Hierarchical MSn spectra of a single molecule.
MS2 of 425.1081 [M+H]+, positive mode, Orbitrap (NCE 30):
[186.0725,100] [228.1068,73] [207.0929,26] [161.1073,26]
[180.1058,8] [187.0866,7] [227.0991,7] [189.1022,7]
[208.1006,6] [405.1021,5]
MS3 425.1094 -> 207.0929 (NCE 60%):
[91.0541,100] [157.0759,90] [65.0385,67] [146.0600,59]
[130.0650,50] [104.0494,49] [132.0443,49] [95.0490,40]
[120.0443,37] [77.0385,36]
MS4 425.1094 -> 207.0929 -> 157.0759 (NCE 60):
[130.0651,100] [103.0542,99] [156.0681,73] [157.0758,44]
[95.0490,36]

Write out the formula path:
C18H19F2N4O4S+ -(C7H7FN2O3S)-> C11H12FN2O+ -(CH3FO)-> C10H9N2+
FORMULA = C18H18F2N4O4S
SMILES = C1CN(S(=O)(=O)c2ccc3[nH]c(=O)[nH]c3c2)CCN1c1ccccc1OC(F)F
